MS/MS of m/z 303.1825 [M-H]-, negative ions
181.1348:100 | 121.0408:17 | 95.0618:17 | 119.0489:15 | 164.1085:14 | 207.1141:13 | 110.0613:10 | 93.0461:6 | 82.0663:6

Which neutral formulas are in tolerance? C16H24N4O2 (-0.5 ppm), C11H25ClN8 (+2.3 ppm), C9H24N10S (-2.7 ppm), C14H29N2O3P (-5.9 ppm); 13 CHNOPSFCl formulas within 10 ppm. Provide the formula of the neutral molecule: C16H24N4O2. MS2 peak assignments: 181.1348 C10H17N2O-, 164.1085 C10H14NO-, 121.0408 C6H5N2O-, 119.0489 C8H7O-, 95.0618 C5H7N2-. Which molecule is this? N-(cyclopropylmethyl)-1-[2-(5-methyl-1H-pyrazol-3-yl)acetamido]cyclopentane-1-carboxamide. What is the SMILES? Cc1cc(CC(=O)NC2(C(=O)NCC3CC3)CCCC2)n[nH]1. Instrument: Bruker timsTOF Pro 2. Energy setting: 40 eV. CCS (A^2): 174.3.
